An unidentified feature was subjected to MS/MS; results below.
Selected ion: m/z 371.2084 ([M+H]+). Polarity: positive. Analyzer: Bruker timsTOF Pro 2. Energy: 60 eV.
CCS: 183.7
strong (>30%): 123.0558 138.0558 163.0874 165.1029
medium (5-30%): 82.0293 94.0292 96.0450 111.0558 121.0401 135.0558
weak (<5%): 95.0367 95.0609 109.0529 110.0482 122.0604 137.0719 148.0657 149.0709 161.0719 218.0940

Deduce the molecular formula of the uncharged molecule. C20H26N4O3. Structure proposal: CC(C)c1cc(C(=O)N2CCC(Oc3cccnc3N3CCCC3)C2)no1.
